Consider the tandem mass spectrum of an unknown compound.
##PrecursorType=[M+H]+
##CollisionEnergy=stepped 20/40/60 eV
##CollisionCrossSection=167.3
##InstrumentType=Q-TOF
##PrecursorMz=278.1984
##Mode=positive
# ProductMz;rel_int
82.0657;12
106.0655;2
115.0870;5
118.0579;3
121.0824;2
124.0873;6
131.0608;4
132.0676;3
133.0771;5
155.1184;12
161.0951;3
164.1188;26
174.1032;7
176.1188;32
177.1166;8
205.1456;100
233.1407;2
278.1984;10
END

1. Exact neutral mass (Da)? 277.1903
2. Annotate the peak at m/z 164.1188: C9H14N3+
3. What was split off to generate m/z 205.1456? C3H7NO
4. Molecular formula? C14H23N5O
5. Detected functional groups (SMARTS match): amide, tertiary amine, pyrrolidine
6. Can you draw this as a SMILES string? CCNC(=O)CN1CCCC1c1ccc(N(C)C)nn1
